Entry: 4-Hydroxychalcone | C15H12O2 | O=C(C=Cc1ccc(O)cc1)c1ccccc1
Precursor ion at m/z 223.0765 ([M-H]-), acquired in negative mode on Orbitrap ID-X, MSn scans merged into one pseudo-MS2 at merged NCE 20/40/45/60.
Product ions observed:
faint (<5%): 116.027 / 195.081 [C14H11O-]
moderate (5-30%): 65.040 [C5H5-] / 89.040 [C7H5-] / 165.071 / 205.065 [C15H9O-]
intense (>30%): 93.034 [C6H5O-] / 117.035 [C8H5O-] / 145.029 [C9H5O2-] / 193.066 / 204.058 / 223.076 [C15H11O2-]
